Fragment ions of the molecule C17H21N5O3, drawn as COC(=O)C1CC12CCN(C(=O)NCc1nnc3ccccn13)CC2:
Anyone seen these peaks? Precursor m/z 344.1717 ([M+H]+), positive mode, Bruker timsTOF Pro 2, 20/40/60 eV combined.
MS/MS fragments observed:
77.0394=3[C6H5+] 78.0350=6[C5H4N+]
93.0707=3[C7H9+] 120.0564=3[C6H6N3+]
132.0565=87[C7H6N3+] 138.0919=2[C8H12NO+]
170.1185=38[C9H16NO2+] 175.0625=100[C8H7N4O+]
344.1731=16[C17H22N5O3+]
Ion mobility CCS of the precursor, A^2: 175.2
